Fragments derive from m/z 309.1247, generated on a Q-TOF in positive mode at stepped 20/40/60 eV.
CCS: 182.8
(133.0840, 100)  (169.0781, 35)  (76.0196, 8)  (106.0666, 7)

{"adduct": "[M+H]+", "candidate_formulas": "C15H17FN2O4 (+0.6 ppm), C11H22ClN4O2P (+1.7 ppm), C9H18FN6O3P (+4.0 ppm), C10H17F5N2O3 (+4.8 ppm); 43 CHNOPSFCl formulas within 10 ppm", "formula": "C15H17FN2O4", "fragments": "169.0781 C8H10FN2O+", "smiles": "CC(=O)Nc1ccc(F)c(NC(=O)C2CCC(C(=O)O)C2)c1"}
